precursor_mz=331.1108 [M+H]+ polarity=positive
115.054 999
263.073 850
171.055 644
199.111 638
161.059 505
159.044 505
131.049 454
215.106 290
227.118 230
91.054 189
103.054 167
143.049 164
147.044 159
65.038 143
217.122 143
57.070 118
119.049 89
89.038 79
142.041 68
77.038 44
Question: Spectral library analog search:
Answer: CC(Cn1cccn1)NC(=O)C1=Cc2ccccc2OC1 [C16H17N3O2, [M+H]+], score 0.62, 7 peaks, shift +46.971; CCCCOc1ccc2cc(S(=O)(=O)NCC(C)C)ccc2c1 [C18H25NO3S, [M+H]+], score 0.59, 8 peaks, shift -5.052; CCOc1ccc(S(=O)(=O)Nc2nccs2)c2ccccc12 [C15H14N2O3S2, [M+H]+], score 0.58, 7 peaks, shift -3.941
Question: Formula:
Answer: C17H18N2O3S
Question: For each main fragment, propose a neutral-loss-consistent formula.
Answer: 263.073 C14H15O3S+; 199.111 C14H15O+; 143.049 C10H7O+; 115.054 C9H7+; 57.070 C4H9+
Question: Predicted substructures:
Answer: benzene ring; pyrazole
Question: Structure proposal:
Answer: CCCCOc1ccc2cc(S(=O)(=O)n3cccn3)ccc2c1
Question: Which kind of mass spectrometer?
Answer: Orbitrap ID-X, MSn scans merged into one pseudo-MS2
Question: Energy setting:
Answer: stepped or merged NCE 15/20/40/60
